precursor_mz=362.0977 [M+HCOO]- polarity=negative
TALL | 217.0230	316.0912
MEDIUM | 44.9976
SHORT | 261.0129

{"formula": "C16H16FN3OS", "smiles": "CC(C)(C)NC(=O)c1csc2nc(-c3ccc(F)cc3)cn12", "instrument": "Orbitrap ID-X", "collision_energy": "20% (normalized)"}
